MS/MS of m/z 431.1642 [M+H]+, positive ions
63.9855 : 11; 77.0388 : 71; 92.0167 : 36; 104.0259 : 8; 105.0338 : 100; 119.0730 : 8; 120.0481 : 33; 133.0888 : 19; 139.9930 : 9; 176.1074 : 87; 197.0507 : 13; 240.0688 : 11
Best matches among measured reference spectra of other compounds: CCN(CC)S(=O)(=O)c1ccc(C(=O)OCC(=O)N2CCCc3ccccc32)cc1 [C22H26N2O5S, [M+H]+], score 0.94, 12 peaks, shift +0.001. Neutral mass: 430.1562. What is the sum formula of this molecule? C22H26N2O5S. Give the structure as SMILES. CCN(CC)S(=O)(=O)c1ccc(C(=O)OCC(=O)N2c3ccccc3CC2C)cc1. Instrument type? Bruker timsTOF Pro 2. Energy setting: 60 eV. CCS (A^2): 212.7.
